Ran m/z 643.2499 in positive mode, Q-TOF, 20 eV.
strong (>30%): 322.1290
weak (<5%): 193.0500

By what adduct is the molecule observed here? [2M+H]+
Neutral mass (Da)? 321.1212
What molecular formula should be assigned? C16H19NO6
Identify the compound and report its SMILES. c12cc(C(=O)N3CCCC(C(=O)O)C3)cc(OC)c1OCCO2
